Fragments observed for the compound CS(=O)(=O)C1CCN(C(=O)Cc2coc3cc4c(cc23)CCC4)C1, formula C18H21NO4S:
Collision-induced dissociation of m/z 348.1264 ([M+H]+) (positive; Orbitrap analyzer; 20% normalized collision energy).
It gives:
150.058 (100, C5H12NO2S+), 348.126 (46, C18H22NO4S+), 171.080 (28, C12H11O+), 199.075 (5, C13H11O2+), 194.048 (3)
